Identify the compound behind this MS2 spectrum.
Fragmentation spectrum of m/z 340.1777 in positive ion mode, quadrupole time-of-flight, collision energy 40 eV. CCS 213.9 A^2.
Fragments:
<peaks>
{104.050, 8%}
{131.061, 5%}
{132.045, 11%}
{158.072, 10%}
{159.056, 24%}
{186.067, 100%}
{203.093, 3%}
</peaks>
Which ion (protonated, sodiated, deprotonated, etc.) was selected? [M+H]+. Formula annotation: C18H21N5O2. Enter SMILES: Cc1cc(-n2cncn2)ccc1C(=O)NC1CCC(=O)NC1C1CC1.
